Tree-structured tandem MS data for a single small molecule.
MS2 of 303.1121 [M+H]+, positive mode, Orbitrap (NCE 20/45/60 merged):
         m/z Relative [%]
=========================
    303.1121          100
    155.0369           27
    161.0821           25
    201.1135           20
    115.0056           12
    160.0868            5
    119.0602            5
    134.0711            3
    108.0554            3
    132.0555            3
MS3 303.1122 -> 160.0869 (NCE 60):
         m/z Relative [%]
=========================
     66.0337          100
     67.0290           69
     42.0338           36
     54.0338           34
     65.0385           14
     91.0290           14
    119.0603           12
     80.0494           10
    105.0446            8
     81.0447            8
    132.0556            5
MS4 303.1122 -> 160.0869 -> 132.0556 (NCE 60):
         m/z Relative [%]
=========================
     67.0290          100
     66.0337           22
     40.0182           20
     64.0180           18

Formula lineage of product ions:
C14H16ClN6+ -(C5H6ClN3)-> C9H10N3+ -(C2H4)-> C7H6N3+
Question: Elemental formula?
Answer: C14H15ClN6
Question: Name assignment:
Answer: 4-chloro-1-[(1-{5-methylpyrazolo[1,5-a]pyrimidin-7-yl}azetidin-3-yl)methyl]-1H-pyrazole
Question: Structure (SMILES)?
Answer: Cc1cc(N2CC(Cn3cc(Cl)cn3)C2)n2nccc2n1
